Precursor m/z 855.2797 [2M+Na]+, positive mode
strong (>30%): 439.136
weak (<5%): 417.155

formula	C21H19F3N4O2
precursor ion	C42H38F6N8NaO4+
instrument	Bruker timsTOF Pro 2
collision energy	20 eV
ccs	271.4
